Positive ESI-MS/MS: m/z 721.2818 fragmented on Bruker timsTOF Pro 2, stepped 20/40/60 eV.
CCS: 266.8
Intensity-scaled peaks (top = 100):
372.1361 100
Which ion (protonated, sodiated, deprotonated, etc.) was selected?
[2M+Na]+
MolecularFormula:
C17H23N3O3S
Formula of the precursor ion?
C34H46N6NaO6S2+
